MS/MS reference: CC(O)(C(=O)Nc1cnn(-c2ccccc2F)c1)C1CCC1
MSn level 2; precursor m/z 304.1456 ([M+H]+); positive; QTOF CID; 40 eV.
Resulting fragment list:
m/z 81.070   8 | 98.072   11 | 122.040   17 | 124.053   16 | 129.045   9 | 134.041   5 | 140.119   4 | 149.051   21 | 151.067   4 | 156.056   5 | 161.051   27 | 176.063   6 | 177.046   5 | 184.051   17 | 186.047   9 | 204.057   100
